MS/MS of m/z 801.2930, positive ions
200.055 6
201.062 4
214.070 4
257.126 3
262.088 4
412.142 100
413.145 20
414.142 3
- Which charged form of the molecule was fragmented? [2M+Na]+
- Neutral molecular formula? C18H23N5O3S
- Elucidated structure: Cc1ccc(S(=O)(=O)NC(CC(C)C)c2nc(-c3ccn(C)n3)no2)cc1
- Identity: 4-methyl-N-{3-methyl-1-[3-(1-methyl-1H-pyrazol-3-yl)-1,2,4-oxadiazol-5-yl]butyl}benzene-1-sulfonamide
- Which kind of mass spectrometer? Bruker timsTOF Pro 2
- Collision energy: 60 eV
- CCS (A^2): 275.1
